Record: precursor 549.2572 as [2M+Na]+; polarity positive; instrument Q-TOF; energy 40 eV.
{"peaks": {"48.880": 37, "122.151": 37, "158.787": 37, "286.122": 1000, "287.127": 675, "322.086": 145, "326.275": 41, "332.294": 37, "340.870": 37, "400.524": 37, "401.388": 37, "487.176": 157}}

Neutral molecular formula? C12H19F2NO3
